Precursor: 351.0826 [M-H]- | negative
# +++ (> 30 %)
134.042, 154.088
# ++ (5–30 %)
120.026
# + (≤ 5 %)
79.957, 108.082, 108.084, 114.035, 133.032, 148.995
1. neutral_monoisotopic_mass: 352.0893
2. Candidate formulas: C16H23ClF2S2 (+0.3 ppm), C9H17FN8O2S2 (-0.3 ppm), C16H17FN2O4S (+1.6 ppm), C12H21Cl2F3N2O2 (-9.5 ppm); 123 CHNOPSFCl formulas within 10 ppm
3. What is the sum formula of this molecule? C16H17FN2O4S
4. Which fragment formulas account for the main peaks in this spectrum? 154.088 C8H12NO2-; 134.042 C8H5FN-; 120.026 C7H3FN-; 114.035 C8H4N-
5. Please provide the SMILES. N#Cc1cc(F)ccc1CS(=O)(=O)N1CC2CCCC2C1C(=O)O
6. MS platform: Bruker timsTOF Pro 2
7. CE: 60 eV
8. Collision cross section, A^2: 175.2
